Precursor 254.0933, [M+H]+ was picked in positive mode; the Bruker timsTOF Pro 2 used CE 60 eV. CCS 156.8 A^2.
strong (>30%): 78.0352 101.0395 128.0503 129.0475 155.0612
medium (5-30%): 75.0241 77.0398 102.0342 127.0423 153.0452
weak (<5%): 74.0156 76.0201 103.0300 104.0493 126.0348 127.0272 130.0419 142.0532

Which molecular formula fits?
C14H11N3O2
Annotation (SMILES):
N#Cc1c(CN2C(=O)CCC2=O)cn2ccccc12
